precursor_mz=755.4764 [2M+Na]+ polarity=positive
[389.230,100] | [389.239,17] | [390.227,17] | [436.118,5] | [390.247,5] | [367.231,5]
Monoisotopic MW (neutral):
366.2420
Formula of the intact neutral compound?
C22H30N4O
What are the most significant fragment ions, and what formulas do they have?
389.230 C22H30N4NaO+
MS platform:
Bruker timsTOF Pro 2
CE:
20 eV
Collision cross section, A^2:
273.9
